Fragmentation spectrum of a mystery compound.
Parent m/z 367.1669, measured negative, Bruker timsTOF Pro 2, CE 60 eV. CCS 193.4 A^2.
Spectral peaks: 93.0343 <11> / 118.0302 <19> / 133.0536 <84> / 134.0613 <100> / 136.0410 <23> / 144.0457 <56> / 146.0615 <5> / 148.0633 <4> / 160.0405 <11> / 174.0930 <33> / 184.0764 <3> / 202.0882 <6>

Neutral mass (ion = [M-H]-): 367.1669 + 1.0073 = 368.1742 Da.
Accurate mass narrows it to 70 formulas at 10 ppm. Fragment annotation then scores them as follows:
C14H24N8O2S -0.3 ppm, 100%
C21H24N2O4 +1.5 ppm, 99%
C16H25ClN6O2 +3.9 ppm, 100%
Equal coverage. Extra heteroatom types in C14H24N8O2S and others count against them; C21H24N2O4 stands (+1.5 ppm, RDBE 11).
Fragment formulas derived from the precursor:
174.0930 C11H12NO-, loss of C10H11NO3
144.0457 C9H6NO-, loss of C12H17NO3
136.0410 C7H6NO2-, loss of C14H17NO2
134.0613 C8H8NO-, loss of C13H15NO3
133.0536 C8H7NO-, loss of C13H16NO3
118.0302 C7H4NO-, loss of C14H19NO3
93.0343 C6H5O-, loss of C15H18N2O3
Fragmentation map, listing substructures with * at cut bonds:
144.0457 *c1ccccc1C(=O)NC(*)C
136.0410 *NC(=O)c1ccccc1O*
118.0302 *NC(=O)c1ccccc1*
93.0343 *Oc1ccccc1*
Final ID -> CCOc1ccccc1C(=O)NC(C)c1ccc2c(c1)OC(CC)C(=O)N2 | C21H24N2O4
